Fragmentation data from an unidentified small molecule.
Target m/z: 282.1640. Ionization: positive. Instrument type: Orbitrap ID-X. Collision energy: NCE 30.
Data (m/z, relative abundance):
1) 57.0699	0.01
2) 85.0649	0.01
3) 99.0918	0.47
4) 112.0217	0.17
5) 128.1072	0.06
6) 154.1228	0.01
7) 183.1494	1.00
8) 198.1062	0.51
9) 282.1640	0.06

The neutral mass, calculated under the [M+H]+ assumption, is 282.1640 - 1.0073 = 281.1567 Da.
Mass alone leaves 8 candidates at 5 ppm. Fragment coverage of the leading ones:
C14H23N3OS +1.9 ppm, 100%
C11H24FN3O2S -2.1 ppm, 70%
C13H25ClFNO2 +3.3 ppm, 26%
Result: C14H23N3OS explains the most MS/MS signal at +1.9 ppm, RDBE 5.
Consistent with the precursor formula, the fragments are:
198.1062 C9H16N3S+, loss of C5H8O
183.1494 C10H19N2O+, loss of C4H5NS
128.1072 C7H14NO+, loss of C7H10N2S
112.0217 C5H6NS+, loss of C9H18N2O
99.0918 C5H11N2+, loss of C9H13NOS
Q: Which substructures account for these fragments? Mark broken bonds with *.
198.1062 *N1CCN(Cc2nc(C)cs2)CC1
183.1494 *CN1CCN(C(=O)CCCC)CC1
112.0217 *Cc1nc(C)cs1
99.0918 *CN1CCN(*)CC1
The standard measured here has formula C14H23N3OS and structure CCCCC(=O)N1CCN(Cc2nc(C)cs2)CC1.
